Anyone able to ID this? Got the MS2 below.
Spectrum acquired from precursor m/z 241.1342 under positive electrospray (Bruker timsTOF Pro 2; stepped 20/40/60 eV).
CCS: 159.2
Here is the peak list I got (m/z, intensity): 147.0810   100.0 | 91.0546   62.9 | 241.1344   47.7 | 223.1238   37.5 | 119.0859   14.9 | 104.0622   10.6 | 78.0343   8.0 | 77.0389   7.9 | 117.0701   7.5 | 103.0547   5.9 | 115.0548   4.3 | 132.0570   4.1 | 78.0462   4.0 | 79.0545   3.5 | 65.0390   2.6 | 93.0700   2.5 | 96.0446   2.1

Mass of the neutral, [M+H]+ basis: 241.1342 - 1.0073 = 240.1269 Da
Formula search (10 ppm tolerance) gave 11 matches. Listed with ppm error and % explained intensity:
C12H17FN2O2 -2.0 ppm, 84%
C15H16N2O +2.8 ppm, 99%
C13H21O2P -4.1 ppm, 80%
With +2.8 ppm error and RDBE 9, C15H16N2O fits the fragments better than the alternatives.
Consistent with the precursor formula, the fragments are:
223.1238 C15H15N2+, loss of water (H2O)
147.0810 C10H11O+, loss of C5H6N2
119.0859 C9H11+, loss of C6H6N2O
117.0701 C9H9+, loss of C6H8N2O
104.0622 C8H8+, loss of C7H9N2O
103.0547 C8H7+, loss of C7H10N2O
91.0546 C7H7+, loss of C8H10N2O; benzyl/tropylium
78.0343 C5H4N+, loss of C10H13NO
77.0389 C6H5+, loss of C9H12N2O; phenyl
Annotation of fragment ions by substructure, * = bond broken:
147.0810 *C(=O)c1ccc(C(C)C)cc1
119.0859 *c1ccc(C(C)C)cc1
117.0701 *c1ccc(C(C)C)cc1
78.0343 *c1ccccn1
Structure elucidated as CC(C)c1ccc(C(=O)Nc2ccccn2)cc1; its formula is C15H16N2O.
